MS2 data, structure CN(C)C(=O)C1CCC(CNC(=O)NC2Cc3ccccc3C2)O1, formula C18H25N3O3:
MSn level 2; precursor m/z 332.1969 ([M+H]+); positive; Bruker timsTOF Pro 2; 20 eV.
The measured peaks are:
intense: m/z 199.1086 [C9H15N2O3+]	173.1290 [C8H17N2O2+]
moderate: m/z 134.0970 [C9H12N+]	156.1025 [C8H14NO2+]
faint: m/z 332.1982 [C18H26N3O3+]	126.0556 [C6H8NO2+]
Ion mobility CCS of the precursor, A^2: 182.9
